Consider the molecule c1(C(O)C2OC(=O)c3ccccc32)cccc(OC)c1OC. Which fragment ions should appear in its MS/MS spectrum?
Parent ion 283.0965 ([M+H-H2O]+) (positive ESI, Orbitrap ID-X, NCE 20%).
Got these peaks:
223.075 4
224.083 8
240.078 6
251.070 100
255.101 19
265.085 4
268.073 3
283.096 23
